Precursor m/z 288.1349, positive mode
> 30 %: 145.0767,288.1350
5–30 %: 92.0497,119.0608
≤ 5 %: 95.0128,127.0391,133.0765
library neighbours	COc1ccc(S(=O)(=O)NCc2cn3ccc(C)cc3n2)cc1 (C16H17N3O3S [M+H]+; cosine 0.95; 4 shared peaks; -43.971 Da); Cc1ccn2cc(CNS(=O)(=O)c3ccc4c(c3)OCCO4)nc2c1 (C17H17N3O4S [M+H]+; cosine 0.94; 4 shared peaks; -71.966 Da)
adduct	[M+H]+
candidate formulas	C8H17N9OS (-0.2 ppm), C15H17N3O3 (+2.2 ppm), C9H19F2N3O5 (-5.8 ppm); 28 CHNOPSFCl formulas within 10 ppm
formula	C15H17N3O3
fragments	145.0767 C9H9N2+, 119.0608 C7H7N2+
smiles	COC(=O)C1(C(=O)NCc2cn3cccc(C)c3n2)CC1
name	methyl 1-[({8-methylimidazo[1,2-a]pyridin-2-yl}methyl)carbamoyl]cyclopropane-1-carboxylate
instrument	Bruker timsTOF Pro 2
collision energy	stepped 20/40/60 eV
ccs	166.9
